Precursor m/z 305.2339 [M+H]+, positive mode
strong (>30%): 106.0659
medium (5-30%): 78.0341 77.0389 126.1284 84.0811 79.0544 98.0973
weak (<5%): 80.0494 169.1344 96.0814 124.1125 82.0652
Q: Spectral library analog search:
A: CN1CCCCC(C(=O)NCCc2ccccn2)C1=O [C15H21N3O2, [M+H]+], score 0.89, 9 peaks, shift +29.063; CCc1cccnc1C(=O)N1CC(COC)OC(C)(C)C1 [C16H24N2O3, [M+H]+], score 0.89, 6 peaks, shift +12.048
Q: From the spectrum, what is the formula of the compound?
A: C17H28N4O
Q: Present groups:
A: tertiary amine, urea, pyridine, piperidine
Q: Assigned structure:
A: CCCN1CCC(NC(=O)N(C)C(C)c2cccnc2)CC1
Q: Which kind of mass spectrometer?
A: Bruker timsTOF Pro 2
Q: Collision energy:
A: 60 eV
Q: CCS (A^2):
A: 174.8
